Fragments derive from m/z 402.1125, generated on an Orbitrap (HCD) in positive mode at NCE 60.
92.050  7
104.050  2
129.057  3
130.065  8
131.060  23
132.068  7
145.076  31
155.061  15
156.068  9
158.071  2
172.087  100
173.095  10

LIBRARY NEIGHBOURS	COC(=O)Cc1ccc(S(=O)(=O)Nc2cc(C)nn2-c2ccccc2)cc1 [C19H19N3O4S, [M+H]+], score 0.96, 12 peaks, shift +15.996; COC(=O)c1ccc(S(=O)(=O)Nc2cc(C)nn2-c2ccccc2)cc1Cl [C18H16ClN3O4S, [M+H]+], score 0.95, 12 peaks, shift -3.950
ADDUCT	[M+H]+
FORMULA	C19H19N3O5S
SMILES	COC(=O)c1ccc(S(=O)(=O)Nc2cc(C)nn2-c2ccccc2)cc1OC
